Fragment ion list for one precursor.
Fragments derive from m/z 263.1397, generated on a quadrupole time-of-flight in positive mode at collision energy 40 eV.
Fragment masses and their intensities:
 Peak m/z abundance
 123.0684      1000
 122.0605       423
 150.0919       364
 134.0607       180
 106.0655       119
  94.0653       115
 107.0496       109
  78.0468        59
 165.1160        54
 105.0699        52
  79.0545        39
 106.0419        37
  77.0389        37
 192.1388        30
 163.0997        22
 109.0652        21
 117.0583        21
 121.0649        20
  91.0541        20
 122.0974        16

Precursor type [M+H-NH3]+; M(neutral) = 263.1397 + 16.0193 = 279.1590 Da.
For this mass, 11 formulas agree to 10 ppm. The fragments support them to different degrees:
C14H21N3O3 +2.4 ppm, 96%
C9H22ClN7O +5.5 ppm, 48%
C8H22N7O2P +6.1 ppm, 90%
Assigned: C14H21N3O3; ppm error +2.4; rings + double bonds 6.
Assigned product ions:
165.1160 C10H15NO+, loss of C4H4NO2
150.0919 C9H12NO+, loss of C5H7NO2
134.0607 C8H8NO+, loss of C6H11NO2
123.0684 C7H9NO+, loss of C7H10NO2
122.0605 C7H8NO+, loss of C7H11NO2
107.0496 C7H7O+, loss of C7H12N2O2
106.0655 C7H8N+, loss of C7H11NO3
94.0653 C6H8N+, loss of C8H11NO3
78.0468 C6H6+, loss of C8H13N2O3
Fragment-to-structure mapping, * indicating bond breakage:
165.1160 *Nc1ccc(C)cc1OCCC
134.0607 *COc1cc(C)ccc1N*
123.0684 *Nc1ccc(C)cc1O*
122.0605 *Nc1ccc(C)cc1O*
The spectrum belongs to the C14H21N3O3 compound C(=O)(NC(N)=O)C(C)Nc1ccc(C)cc1OCCC.
